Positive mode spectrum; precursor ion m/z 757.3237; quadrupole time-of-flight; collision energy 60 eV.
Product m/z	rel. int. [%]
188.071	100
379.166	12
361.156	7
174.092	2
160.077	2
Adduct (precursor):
[2M+H]+
Top-ranked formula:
C22H22N2O4
Connectivity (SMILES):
O=C(O)C1CN(C(=O)c2cccc(N3CCCC3=O)c2)CC1c1ccccc1
